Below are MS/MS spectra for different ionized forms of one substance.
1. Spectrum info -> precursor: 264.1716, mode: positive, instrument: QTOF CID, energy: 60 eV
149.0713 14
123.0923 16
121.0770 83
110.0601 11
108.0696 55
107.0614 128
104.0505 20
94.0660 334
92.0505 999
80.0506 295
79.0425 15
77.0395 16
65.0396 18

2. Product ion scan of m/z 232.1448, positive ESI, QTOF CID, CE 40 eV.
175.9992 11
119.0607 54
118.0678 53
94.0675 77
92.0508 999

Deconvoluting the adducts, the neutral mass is 263.1643 from 264.1716 as [M+H]+, 263.1637 from 232.1448 as [M+H-CH3OH]+.
1. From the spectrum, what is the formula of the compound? C14H21N3O2
2. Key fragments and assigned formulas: from the [M+H-CH3OH]+ precursor, 119.0607 C7H7N2+; 92.0508 C6H6N+
3. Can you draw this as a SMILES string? COCC1CCC1NC(=O)N(C)Cc1cccnc1
